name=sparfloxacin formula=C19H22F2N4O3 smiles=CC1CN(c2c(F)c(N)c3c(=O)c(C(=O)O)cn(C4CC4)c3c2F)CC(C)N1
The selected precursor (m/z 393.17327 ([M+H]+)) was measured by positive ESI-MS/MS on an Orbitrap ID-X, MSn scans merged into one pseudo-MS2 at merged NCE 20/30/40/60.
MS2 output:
Strong (> 30 %) at m/z 292.12540 [C15H16F2N3O+] 349.18307 [C18H23F2N4O+] 251.08619 230.07233 [C12H9FN3O+] 393.17323 [C19H23F2N4O3+] 237.08323 [C12H11F2N2O+].
Medium (5–30 %) at m/z 195.03635 [C9H5F2N2O+] 58.06516 [C3H8N+] 231.08016 84.08072 [C5H10N+] 167.04144 183.05525.
